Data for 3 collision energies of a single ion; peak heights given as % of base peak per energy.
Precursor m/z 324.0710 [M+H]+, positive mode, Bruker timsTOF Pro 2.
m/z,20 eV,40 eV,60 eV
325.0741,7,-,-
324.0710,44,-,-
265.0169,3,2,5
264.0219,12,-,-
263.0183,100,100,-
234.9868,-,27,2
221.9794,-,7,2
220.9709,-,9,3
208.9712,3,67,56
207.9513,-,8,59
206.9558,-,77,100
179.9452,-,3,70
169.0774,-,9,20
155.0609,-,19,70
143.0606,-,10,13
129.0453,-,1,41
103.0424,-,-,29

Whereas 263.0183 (C12H12BrN2+) is the most intense fragment under gentle conditions, 206.9558 (C8H4BrN2+) prevails under harsh ones.
Fragments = 263.0183 C12H12BrN2+; 234.9868 C10H8BrN2+; 208.9712 C8H6BrN2+; 206.9558 C8H4BrN2+; 179.9452 C7H3BrN+; 169.0774 C11H9N2+; 155.0609 C10H7N2+; 143.0606 C9H7N2+
Formula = C14H18BrN3O
Name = 3-bromo-4-{4-[(2-hydroxyethyl)amino]piperidin-1-yl}benzonitrile
Smiles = C(CO)NC1CCN(c2ccc(C#N)cc2Br)CC1
